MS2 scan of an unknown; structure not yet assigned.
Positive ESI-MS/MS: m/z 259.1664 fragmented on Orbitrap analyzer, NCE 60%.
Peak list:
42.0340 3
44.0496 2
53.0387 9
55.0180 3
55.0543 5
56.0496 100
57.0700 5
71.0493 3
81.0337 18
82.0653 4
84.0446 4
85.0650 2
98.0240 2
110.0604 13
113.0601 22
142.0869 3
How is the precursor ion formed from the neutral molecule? [M+H]+. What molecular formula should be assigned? C12H22N2O4. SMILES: COC(=O)C1CN(C(=O)OC(C)(C)C)CCC1N.
